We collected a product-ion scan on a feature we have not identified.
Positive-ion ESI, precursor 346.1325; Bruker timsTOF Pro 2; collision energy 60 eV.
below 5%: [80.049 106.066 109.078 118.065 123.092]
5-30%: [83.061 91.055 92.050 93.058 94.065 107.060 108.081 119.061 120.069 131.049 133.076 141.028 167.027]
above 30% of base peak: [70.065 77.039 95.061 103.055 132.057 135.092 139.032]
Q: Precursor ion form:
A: [M+H]+
Q: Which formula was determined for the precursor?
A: C18H21ClN3O2+
Q: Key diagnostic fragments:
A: 77.039 = phenyl, 70.065 = pyrrolinium (proline/pyrrolidine immonium)
Q: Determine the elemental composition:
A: C18H20ClN3O2
Q: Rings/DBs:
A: 10
Q: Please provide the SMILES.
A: Cn1cc(C2CCCN2C(=O)C2COc3ccc(Cl)cc3C2)cn1
